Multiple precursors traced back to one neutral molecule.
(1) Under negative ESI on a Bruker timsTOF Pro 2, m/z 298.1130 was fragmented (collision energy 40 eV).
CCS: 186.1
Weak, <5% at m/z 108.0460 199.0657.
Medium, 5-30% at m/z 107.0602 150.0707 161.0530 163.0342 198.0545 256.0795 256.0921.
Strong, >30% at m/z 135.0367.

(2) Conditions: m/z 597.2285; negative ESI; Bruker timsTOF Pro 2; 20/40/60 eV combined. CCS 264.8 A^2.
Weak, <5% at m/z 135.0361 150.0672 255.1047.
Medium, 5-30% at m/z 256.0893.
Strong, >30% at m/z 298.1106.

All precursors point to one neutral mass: 299.1203 from 298.1130 as [M-H]-, 299.1179 from 597.2285 as [2M-H]-.
Q: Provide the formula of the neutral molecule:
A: C15H14FN5O
Q: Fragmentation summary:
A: from the [M-H]- precursor, 256.0921 C14H11FN3O-, 256.0795 C13H9FN4O-, 161.0530 C9H6FN2-, 135.0367 C7H4FN2-, 107.0602 C6H7N2-
Q: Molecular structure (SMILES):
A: N#Cc1c(F)cccc1N1CCC(c2cc(O)nc(N)n2)C1
